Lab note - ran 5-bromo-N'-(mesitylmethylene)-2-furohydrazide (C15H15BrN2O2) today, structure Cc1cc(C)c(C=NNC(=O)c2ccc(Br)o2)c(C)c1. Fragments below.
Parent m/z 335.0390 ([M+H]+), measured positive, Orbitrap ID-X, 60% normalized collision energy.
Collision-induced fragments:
strong (>30%)	131.0728, 172.9232, 130.0650
medium (5-30%)	119.0853, 91.0540, 159.9391, 146.0963, 189.9498
